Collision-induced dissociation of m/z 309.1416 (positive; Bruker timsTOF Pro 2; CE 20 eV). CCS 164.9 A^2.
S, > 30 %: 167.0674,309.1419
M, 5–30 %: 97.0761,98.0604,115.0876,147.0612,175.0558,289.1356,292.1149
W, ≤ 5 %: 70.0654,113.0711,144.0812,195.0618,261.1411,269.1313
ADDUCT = [M+H]+
FORMULA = C16H18F2N2O2
SMILES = NC(=O)C1CCN(C(=O)C2(c3ccccc3)CC(F)(F)C2)C1
